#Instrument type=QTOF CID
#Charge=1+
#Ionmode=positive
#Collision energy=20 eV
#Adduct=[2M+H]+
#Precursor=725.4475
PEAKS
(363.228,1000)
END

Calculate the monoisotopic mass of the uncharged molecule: 362.2206. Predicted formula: C20H30N2O4.
